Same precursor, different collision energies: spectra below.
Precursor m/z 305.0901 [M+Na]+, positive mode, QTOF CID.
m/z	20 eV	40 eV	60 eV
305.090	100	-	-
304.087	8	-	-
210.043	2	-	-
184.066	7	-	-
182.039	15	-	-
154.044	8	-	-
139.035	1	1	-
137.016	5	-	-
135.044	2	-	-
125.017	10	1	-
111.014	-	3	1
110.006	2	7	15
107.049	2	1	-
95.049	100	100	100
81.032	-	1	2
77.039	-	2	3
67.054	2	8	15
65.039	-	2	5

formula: C16H14N2O3
smiles: c1ccc(C#N)c(OCC(=O)Nc2ccc(OC)cc2)c1
